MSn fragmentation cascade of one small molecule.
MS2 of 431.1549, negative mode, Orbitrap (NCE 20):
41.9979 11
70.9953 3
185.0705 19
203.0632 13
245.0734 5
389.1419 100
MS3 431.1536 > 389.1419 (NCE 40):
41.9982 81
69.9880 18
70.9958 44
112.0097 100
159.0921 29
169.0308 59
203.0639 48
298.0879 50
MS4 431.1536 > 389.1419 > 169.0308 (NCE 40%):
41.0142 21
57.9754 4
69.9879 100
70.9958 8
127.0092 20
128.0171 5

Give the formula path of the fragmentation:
C24H23N4O2S- -(C2H2O)-> C22H21N4OS- -(C16H14N)-> C6H7N3OS-
Adduct: [M-H]-
Formula: C24H24N4O2S
Smiles: CC(=O)N(Cc1ccccc1)c1nc(C)c(C(=O)NCCc2c[nH]c3ccccc23)s1
